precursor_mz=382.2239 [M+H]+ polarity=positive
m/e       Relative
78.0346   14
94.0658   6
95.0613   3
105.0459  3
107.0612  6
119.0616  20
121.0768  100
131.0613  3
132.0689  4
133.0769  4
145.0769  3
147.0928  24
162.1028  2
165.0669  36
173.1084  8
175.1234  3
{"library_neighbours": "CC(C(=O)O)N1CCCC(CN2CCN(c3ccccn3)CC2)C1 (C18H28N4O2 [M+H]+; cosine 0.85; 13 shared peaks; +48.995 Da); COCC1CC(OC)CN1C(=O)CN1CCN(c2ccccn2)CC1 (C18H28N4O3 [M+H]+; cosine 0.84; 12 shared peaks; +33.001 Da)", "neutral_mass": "381.2165", "formula": "C21H27N5O2", "precursor_ion": "C21H28N5O2+", "fragments": "165.0669 C8H9N2O2+, 147.0928 C9H11N2+, 121.0768 C7H9N2+, 119.0616 C7H7N2+, 78.0346 C5H4N+", "smiles": "O=C(O)c1cccc(N2CCCC(CN3CCN(c4ccccn4)CC3)C2)n1", "instrument": "Bruker timsTOF Pro 2", "collision_energy": "60 eV", "ccs": "189.1"}
